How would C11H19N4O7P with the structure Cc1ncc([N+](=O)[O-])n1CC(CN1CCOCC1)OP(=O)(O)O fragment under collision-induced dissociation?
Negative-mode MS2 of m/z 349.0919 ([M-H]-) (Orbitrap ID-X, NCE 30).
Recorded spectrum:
78.9587 <100> | 95.9615 <8> | 96.9693 <66> | 126.0305 <73> | 217.0376 <3> | 222.0528 <42> | 302.0898 <17> | 349.0904 <3>
